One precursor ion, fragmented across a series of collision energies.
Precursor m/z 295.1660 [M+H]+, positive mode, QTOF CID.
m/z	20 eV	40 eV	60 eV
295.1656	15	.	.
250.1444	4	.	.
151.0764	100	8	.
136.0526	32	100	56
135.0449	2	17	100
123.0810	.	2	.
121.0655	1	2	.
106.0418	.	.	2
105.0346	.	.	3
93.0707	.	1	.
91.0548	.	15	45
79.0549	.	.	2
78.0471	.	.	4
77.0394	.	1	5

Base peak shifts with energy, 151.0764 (C9H11O2+) first, then 135.0449 (C8H7O2+) at the top of the ramp.
FRAGMENTS: 151.0764 C9H11O2+, 136.0526 C8H8O2+, 135.0449 C8H7O2+, 91.0548 C7H7+
FORMULA: C15H22N2O4
SMILES: COc1cccc(CN2CCOC(C)C2C(N)=O)c1OC
